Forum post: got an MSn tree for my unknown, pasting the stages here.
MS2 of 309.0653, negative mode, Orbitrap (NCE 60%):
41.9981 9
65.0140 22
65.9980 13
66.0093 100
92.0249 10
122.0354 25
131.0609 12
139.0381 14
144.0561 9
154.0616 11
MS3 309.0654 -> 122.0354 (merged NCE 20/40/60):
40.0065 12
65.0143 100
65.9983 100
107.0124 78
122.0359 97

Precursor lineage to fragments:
C12H13N4O4S- -(C7H9NO3S)-> C5H4N3O-
Question: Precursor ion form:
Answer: [M-H]-
Question: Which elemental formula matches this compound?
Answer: C12H14N4O4S
Question: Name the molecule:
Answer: sulfadimethoxine
Question: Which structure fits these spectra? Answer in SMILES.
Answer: COc1cc(NS(=O)(=O)c2ccc(N)cc2)nc(OC)n1
